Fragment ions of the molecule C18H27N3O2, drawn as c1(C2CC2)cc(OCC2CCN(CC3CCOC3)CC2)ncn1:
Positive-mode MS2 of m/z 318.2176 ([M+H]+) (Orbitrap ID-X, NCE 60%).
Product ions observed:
m/e        I(rel) (%) assignment
--------------------------------
43.018     5          C2H3O+
55.054     16         C4H7+
57.070     5          C4H9+
67.054     9          C5H7+
98.096     25         C6H12N+
110.096    5          C7H12N+
112.112    7          C7H14N+
182.154    100        C11H20NO+
